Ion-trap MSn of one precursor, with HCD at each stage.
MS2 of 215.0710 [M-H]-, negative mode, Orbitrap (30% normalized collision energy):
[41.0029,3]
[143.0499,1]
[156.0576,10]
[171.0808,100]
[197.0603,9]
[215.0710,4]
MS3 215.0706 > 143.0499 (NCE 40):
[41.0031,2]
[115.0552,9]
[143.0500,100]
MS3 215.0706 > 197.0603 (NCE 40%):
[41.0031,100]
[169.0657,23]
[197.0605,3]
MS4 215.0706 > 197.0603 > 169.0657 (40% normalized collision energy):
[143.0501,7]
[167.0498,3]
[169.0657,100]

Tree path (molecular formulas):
C13H11O3- -(C3H4O2)-> C10H7O-
C13H11O3- -(H2O)-> C13H9O2- -(CO)-> C12H9O-
What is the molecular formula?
C13H12O3
Top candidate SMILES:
O=C(O)CCc1ccc2ccccc2c1O
